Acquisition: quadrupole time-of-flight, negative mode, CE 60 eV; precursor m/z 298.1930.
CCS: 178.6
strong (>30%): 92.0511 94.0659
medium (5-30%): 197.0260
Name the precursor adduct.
[M-H]-
Candidate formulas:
C10H27ClFN7 (+0.8 ppm), C18H25N3O (+1.7 ppm), C13H25F4N3 (+6.1 ppm), C11H22FN9 (+6.9 ppm); 11 CHNOPSFCl formulas within 10 ppm
Which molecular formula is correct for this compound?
C18H25N3O
Fragment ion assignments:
94.0659 C6H8N-, 92.0511 C6H6N-
Any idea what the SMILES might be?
CC1CC(C#N)(C(=O)NCC(Nc2ccccc2)C(C)C)C1
